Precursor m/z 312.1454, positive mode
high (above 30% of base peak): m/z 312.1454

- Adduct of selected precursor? [M+H]+
- What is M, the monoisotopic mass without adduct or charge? 311.1382
- Formulas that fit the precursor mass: C8H18F5N5O2 (+0.2 ppm), C12H22FNO7 (+0.3 ppm), C16H17N5O2 (-0.3 ppm), C16H25NOS2 (+1.2 ppm), C13H21ClF3N3 (+1.7 ppm); 14 CHNOPSFCl formulas within 5 ppm
- Formula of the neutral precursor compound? C16H17N5O2
- Which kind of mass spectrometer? Orbitrap ID-X
- Which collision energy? NCE 20%
